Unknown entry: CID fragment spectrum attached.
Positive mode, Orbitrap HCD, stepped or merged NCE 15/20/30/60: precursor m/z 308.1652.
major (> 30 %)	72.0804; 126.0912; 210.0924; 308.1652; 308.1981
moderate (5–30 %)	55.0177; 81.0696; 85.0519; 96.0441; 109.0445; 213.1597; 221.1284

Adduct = [M+H]+
Neutral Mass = 307.1584
Precursor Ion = C17H23FNO3+
Formula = C17H22FNO3
Smiles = Cc1ccc(F)c(OCC(=O)N2CCOC3CCCCC32)c1
